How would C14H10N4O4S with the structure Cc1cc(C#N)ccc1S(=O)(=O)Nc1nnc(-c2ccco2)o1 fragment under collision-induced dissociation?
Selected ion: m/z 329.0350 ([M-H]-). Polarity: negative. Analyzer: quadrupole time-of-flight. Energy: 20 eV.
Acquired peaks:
180.013 100
329.035 93
220.019 33
116.051 10
132.046 7
265.073 5
156.057 3
CCS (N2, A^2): 173.0
